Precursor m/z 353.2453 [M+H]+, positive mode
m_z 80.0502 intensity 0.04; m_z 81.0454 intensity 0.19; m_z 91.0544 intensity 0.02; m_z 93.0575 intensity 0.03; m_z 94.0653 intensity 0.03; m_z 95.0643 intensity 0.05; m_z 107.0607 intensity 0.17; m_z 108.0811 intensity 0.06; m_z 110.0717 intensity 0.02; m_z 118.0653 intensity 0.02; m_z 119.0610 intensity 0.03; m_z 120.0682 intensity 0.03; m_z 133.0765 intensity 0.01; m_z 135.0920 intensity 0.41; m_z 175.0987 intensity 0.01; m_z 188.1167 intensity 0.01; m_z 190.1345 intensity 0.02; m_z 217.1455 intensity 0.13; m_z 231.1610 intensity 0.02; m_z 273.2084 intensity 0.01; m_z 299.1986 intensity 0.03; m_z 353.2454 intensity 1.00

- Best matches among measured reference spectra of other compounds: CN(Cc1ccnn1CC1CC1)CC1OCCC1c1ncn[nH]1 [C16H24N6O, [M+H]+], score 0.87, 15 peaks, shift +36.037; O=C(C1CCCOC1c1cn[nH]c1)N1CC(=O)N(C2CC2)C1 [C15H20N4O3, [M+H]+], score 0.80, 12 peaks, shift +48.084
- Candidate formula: C20H28N6
- Proposed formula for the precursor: C20H29N6+
- Main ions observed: 135.0920 C8H11N2+, 107.0607 C6H7N2+, 81.0454 C4H5N2+
- What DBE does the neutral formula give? 10
- Top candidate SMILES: c1cc(CN2CC(c3nc(C4CC4)n[nH]3)C(C3CC3)C2)n(CC2CC2)n1
- Which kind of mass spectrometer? Bruker timsTOF Pro 2
- Which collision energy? 20/40/60 eV combined
- CCS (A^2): 188.7
